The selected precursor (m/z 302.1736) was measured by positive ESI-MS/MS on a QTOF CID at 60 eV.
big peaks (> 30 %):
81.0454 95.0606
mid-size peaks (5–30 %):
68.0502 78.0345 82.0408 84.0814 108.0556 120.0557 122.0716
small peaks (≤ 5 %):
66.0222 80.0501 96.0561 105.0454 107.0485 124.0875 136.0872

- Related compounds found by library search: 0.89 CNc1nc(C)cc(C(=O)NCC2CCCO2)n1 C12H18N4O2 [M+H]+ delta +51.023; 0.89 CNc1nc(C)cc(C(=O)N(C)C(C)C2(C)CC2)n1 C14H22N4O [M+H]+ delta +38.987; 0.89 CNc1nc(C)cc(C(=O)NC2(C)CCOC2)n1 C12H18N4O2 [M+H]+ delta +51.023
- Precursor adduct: [M+H]+
- Molecular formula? C14H19N7O
- Give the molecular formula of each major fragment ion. 122.0716 C6H8N3+, 108.0556 C5H6N3+, 95.0606 C5H7N2+, 84.0814 C5H10N+, 82.0408 C3H4N3+, 81.0454 C4H5N2+, 78.0345 C5H4N+, 68.0502 C4H6N+
- Which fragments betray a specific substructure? 84.0814 = tetrahydropyridinium (piperidine type)
- How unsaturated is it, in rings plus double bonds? 9
- Translate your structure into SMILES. CNc1nc(C)cc(C(=O)N2CCCCC2c2nc[nH]n2)n1
